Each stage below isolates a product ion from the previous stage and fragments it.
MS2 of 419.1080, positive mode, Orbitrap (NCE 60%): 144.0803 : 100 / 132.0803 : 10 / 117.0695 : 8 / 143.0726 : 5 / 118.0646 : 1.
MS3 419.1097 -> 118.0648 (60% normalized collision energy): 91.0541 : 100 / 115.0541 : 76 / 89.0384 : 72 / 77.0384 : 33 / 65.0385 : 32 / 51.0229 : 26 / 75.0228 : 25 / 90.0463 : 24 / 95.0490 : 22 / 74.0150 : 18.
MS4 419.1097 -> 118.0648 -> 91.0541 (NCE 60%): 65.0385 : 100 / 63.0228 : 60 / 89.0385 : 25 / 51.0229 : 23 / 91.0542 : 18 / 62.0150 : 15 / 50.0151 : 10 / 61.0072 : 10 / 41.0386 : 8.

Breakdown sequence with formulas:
C20H23N2O4S2+ -(C12H15NO4S2)-> C8H8N+ -(CHN)-> C7H7+
{"adduct": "[M+H]+", "formula": "C20H22N2O4S2", "smiles": "[nH]1cc(CCNC2CS(=O)(=O)CC2S(=O)(=O)c2ccccc2)c2ccccc12"}
